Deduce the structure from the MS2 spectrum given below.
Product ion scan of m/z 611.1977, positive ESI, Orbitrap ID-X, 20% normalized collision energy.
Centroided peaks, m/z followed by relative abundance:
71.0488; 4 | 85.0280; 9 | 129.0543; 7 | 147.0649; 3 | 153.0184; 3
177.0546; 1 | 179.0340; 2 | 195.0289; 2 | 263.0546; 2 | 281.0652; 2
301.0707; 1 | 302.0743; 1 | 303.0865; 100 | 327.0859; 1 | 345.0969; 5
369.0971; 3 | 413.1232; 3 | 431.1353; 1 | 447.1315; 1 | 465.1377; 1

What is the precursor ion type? [M+H]+. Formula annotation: C28H34O15. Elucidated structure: COc1ccc(C2CC(=O)c3c(O)cc(OC4OC(COC5OC(C)C(O)C(O)C5O)C(O)C(O)C4O)cc3O2)cc1O. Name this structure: hesperidin.
